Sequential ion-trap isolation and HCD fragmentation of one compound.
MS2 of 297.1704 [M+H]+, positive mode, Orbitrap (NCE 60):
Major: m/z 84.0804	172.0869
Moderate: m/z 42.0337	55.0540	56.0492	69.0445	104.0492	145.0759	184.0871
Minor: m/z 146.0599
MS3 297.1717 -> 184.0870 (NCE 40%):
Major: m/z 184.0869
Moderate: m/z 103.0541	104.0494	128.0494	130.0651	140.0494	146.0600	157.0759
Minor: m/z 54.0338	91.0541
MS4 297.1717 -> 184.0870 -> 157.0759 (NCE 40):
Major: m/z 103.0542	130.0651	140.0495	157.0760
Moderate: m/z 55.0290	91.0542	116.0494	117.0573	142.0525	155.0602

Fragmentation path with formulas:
C17H21N4O+ -(C6H11NO)-> C11H10N3+ -(CHN)-> C10H9N2+
{"formula": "C17H20N4O", "smiles": "CC(=O)N1CCC(Nc2cc(-c3ccccc3)ncn2)CC1"}
